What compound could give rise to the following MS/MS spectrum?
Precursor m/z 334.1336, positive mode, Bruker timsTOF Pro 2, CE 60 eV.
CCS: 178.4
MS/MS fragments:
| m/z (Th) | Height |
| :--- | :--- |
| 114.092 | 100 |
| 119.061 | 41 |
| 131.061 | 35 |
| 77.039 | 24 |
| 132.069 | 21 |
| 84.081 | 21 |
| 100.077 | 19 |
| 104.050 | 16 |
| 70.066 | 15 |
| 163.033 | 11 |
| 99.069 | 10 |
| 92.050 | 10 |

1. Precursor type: [M+H]+
2. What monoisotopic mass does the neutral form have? 333.1259
3. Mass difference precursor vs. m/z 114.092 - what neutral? C9H8N4OS
4. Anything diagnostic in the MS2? 100.077 = methylene-morpholinium; 77.039 = phenyl
5. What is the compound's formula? C15H19N5O2S
6. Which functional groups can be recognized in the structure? amide; thioether; benzene ring; morpholine
7. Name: 1-(2-methylmorpholin-4-yl)-2-{[(1-phenyl-1H-1,2,3,4-tetrazol-5-yl)methyl]sulfanyl}ethan-1-one
8. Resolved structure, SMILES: CC1CN(C(=O)CSCc2nnnn2-c2ccccc2)CCO1
